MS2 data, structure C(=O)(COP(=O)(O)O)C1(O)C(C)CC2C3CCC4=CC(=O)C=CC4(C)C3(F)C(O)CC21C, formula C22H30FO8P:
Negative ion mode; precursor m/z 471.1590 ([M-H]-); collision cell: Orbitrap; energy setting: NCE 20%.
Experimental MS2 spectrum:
m/z=78.9586 | i=23
m/z=96.9691 | i=18
m/z=441.1469 | i=2
m/z=471.1570 | i=100
